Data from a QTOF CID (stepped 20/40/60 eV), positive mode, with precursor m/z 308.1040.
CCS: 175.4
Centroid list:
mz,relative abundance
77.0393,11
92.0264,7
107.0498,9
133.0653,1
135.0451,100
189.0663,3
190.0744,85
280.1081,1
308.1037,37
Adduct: [M+H]+
Neutral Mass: 307.0957
Precursor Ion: C17H14N3O3+
Fragments: 190.0744 C10H10N2O2+; 107.0498 C7H7O+; 77.0393 C6H5+
Diagnostic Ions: 77.0393 = phenyl
Formula: C17H13N3O3
Rdbe: 13
Groups: methoxy; nitrile; benzene ring
Smiles: COc1ccc(-c2nnc(COc3cccc(C#N)c3)o2)cc1
Name: 3-{[5-(4-methoxyphenyl)-1,3,4-oxadiazol-2-yl]methoxy}benzonitrile
